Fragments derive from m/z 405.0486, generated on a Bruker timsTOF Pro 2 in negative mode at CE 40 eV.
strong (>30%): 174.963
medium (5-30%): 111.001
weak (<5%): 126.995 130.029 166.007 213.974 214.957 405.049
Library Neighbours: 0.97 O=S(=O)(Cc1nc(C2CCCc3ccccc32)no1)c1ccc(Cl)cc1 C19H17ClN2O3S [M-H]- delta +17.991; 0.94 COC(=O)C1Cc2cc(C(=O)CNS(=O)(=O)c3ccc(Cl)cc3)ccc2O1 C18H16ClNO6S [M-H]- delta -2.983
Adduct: [M-H]-
Neutral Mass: 406.0554
Formula: C19H16ClFN2O3S
Fragments: 174.963 C6H4ClO2S-, 111.001 C6H4Cl-
Rdbe: 12
Smiles: Cc1ccc(F)cc1C1(c2noc(CS(=O)(=O)c3ccc(Cl)cc3)n2)CC1
